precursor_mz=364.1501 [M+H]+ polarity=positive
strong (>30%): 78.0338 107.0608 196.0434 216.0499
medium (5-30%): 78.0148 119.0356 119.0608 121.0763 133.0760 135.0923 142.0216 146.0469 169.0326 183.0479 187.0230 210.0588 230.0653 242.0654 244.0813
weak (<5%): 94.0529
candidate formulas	C11H22FN9S2 (+1.3 ppm), C16H16F3N7 (+2.5 ppm), C10H18F5N7O2 (-3.8 ppm); 84 CHNOPSFCl formulas within 10 ppm
formula	C16H16F3N7
precursor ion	C16H17F3N7+
name	6-[4-(pyridin-2-yl)-1,4-diazepan-1-yl]-2-(trifluoromethyl)-9H-purine
smiles	c1ccc(N2CCCN(c3nc(C(F)(F)F)nc4[nH]cnc34)CC2)nc1
instrument	Bruker timsTOF Pro 2
collision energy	60 eV
ccs	169.8
